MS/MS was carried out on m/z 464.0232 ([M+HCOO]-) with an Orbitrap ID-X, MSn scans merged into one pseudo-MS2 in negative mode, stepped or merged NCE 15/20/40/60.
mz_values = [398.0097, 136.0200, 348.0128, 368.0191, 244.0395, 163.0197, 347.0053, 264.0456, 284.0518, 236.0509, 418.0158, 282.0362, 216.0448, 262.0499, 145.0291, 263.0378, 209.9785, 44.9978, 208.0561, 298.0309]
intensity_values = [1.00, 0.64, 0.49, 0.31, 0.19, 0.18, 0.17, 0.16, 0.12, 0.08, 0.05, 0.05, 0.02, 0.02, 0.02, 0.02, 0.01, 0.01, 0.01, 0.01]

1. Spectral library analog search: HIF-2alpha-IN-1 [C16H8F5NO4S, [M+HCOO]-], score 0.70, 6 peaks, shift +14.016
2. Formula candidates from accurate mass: C17H10F5NO4S (-0.2 ppm), C12H11ClF5N5O2S (+1.9 ppm), C22H7F2NO6 (+2.0 ppm), C14H18Cl2F2NO5P (-4.2 ppm), C12H15Cl2N9S2 (-4.5 ppm); 131 CHNOPSFCl formulas within 5 ppm
3. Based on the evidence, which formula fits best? C17H10F5NO4S
4. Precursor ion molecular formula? C18H11F5NO6S-
5. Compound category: Organooxygen compounds / Ethers
6. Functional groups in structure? sulfone; alcohol; nitrile; benzene ring; aryl fluoride
7. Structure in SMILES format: N#Cc1cc(F)cc(Oc2ccc(S(=O)(=O)C(F)F)c3c2CC(F)(F)C3O)c1
8. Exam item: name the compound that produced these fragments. (Rac)-PT2399
